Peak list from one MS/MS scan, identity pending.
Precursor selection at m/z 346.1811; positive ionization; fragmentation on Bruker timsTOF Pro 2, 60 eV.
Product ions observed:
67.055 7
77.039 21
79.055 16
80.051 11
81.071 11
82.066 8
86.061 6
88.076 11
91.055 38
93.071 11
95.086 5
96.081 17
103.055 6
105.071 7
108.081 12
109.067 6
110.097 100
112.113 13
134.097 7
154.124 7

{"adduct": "[M+H]+", "neutral_mass": "345.1722", "precursor_ion": "C15H28N3O4S+", "fragments": "112.113 C7H14N+, 110.097 C7H12N+, 108.081 C7H10N+, 96.081 C6H10N+, 91.055 C7H7+, 80.051 C5H6N+, 79.055 C6H7+, 77.039 C6H5+", "formula": "C15H27N3O4S", "rdbe": "4", "groups": "methoxy; nitrile; sulfonamide; piperidine", "smiles": "COCCN(CCC#N)S(=O)(=O)N1CCCC2(CCOCC2)C1"}
